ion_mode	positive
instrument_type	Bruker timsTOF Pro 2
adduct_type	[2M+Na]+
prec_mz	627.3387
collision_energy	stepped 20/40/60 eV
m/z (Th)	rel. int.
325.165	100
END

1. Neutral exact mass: 302.1743
2. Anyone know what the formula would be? C16H22N4O2
3. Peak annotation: 325.165 C16H22N4NaO2+
